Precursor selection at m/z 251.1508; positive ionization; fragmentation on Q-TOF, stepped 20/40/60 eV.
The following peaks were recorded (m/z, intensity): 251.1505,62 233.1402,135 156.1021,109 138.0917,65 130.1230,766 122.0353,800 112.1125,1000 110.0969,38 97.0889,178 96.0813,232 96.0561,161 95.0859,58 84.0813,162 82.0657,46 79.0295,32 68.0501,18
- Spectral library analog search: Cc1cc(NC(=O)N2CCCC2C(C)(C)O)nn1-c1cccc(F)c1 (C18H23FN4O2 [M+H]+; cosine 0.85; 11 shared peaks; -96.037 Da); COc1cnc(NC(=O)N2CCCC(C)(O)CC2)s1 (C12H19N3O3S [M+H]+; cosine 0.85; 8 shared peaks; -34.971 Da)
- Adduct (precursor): [M+H]+
- Possible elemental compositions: C12H18N4O2 (+2.2 ppm), C12H26OS2 (+4.1 ppm), C10H23N2O3P (-4.4 ppm), C11H23ClN2O2 (-5.1 ppm); 7 CHNOPSFCl formulas within 10 ppm
- Anyone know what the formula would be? C12H18N4O2
- Functional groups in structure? alcohol; urea; pyrrolidine
- Structure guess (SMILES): CC(C)(O)C1CCCN1C(=O)Nc1cccnn1
- Title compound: 2-(2-hydroxypropan-2-yl)-N-(pyridazin-3-yl)pyrrolidine-1-carboxamide
